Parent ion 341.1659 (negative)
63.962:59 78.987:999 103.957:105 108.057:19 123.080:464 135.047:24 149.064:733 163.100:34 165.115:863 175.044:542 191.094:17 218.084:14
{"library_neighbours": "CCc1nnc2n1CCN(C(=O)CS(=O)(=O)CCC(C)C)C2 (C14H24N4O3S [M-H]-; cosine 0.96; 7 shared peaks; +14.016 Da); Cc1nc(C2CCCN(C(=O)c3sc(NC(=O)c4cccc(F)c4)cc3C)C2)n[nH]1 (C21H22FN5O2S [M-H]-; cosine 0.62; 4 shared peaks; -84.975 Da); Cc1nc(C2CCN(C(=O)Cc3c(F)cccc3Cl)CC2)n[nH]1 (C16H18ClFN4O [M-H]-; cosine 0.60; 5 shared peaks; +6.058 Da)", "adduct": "[M-H]-", "formula": "C15H26N4O3S", "name": "2-(3-methylbutanesulfonyl)-1-[3-(propan-2-yl)-5H,6H,7H,8H-[1,2,4]triazolo[4,3-a]pyrazin-7-yl]ethan-1-one", "smiles": "CC(C)CCS(=O)(=O)CC(=O)N1CCn2c(nnc2C(C)C)C1", "instrument": "Bruker timsTOF Pro 2", "collision_energy": "40 eV", "ccs": "186.1"}
